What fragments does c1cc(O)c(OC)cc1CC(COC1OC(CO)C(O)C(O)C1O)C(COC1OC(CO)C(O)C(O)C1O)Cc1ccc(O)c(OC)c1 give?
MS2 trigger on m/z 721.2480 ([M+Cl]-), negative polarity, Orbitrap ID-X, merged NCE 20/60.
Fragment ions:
+++ (over 30%): 685.2688 721.2457
++ (5 to 30%): 59.0133 71.0133 122.0368 165.0553 346.1410 361.1638
+ (up to 5%): 89.0239 101.0238 113.0242 523.2161
